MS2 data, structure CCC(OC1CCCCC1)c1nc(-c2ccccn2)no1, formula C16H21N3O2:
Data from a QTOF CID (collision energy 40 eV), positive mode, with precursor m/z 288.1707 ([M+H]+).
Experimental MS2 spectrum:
78.034:583[C5H4N+] 81.070:36[C6H9+] 83.086:360[C6H11+] 105.045:136[C6H5N2+] 120.056:999[C6H6N3+] 121.040:36[C6H5N2O+] 148.051:160[C7H6N3O+] 188.082:50[C10H10N3O+] 206.093:137[C10H12N3O2+]
